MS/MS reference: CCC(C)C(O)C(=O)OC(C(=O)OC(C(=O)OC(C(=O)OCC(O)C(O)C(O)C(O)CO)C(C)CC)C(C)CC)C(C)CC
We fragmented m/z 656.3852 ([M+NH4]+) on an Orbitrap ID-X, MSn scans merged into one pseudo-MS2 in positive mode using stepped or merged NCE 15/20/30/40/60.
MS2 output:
{"peakList": [[45.0336,100,"C2H5O+"],[87.0804,90,"C5H11O+"],[229.1439,47,"C12H21O4+"],[69.0698,47,"C5H9+"],[343.2120,43,"C18H31O6+"],[173.1539,30,"C10H21O2+"],[603.3382,20,"C30H51O12+"],[489.2699,16,"C24H41O10+"],[69.0333,14,"C4H5O+"],[375.2022,12,"C18H31O8+"],[393.2130,8,"C18H33O9+"],[41.0387,7,"C3H5+"],[261.1336,6,"C12H21O6+"],[129.0546,6,"C6H9O3+"],[507.2803,6,"C24H43O11+"],[111.0439,6,"C6H7O2+"]]}
